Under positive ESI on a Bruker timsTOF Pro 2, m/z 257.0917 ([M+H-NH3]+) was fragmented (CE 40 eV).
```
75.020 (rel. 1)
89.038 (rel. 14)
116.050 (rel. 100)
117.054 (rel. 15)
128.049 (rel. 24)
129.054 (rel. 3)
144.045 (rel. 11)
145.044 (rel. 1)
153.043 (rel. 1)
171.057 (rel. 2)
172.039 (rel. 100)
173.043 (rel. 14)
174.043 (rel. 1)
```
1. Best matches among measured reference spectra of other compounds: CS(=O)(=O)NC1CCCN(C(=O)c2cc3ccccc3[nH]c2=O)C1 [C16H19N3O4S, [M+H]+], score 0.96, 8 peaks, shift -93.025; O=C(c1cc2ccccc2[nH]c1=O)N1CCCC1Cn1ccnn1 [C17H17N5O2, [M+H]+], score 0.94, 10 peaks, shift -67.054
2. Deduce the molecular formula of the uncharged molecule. C14H15N3O3
3. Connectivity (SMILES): c1c(C(=O)NCCCC(N)=O)c(=O)[nH]c2ccccc12
